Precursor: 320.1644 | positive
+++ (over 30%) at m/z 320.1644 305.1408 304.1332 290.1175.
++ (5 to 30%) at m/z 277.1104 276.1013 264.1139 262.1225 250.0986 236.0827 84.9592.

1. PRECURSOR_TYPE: [M+H]+
2. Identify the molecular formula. C21H21NO2
3. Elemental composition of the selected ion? C21H22NO2+
4. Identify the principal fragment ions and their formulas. 305.1408 C20H19NO2+; 304.1332 C20H18NO2+; 290.1175 C19H16NO2+; 277.1104 C18H15NO2+; 276.1013 C18H14NO2+
5. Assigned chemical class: Phenanthrenes and derivatives
6. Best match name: Neosalvianen
7. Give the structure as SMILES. Cc1nc2c(o1)c1c3c(ccc1c1occ(C)c21)C(C)(C)CCC3
8. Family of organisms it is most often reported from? Lamiaceae
9. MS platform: Orbitrap ID-X
10. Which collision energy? NCE 60%
